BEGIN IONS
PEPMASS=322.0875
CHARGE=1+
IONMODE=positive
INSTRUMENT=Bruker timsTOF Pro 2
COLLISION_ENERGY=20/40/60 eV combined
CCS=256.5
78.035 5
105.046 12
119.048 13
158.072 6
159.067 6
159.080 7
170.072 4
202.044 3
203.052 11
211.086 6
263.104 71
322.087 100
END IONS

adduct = [M+H]+
formula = C15H11N7S
smiles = Cc1cc(Sc2nc3ncccn3n2)nc(-c2ccccn2)n1
